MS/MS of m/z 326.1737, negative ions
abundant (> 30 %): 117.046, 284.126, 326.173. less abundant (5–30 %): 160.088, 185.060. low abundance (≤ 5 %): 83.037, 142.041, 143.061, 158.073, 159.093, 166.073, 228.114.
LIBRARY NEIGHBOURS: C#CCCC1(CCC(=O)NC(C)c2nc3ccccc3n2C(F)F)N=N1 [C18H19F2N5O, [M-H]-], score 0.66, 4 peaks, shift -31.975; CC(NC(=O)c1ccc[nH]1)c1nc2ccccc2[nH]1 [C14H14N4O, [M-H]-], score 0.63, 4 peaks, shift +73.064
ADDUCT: [M-H]-
FORMULA: C16H21N7O
FRAGMENTS: 284.126 C13H14N7O-, 160.088 C9H10N3-, 159.093 C10H11N2-, 143.061 C9H7N2-, 117.046 C7H5N2-, 83.037 C2H3N4-
NEUTRAL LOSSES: C3H6 (propene) to 284.126
SMILES: CC(NC(=O)Cn1cnc(N)n1)c1nc2ccccc2n1C(C)C
INSTRUMENT: Bruker timsTOF Pro 2
COLLISION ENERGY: 20/40/60 eV combined
CCS: 182.1
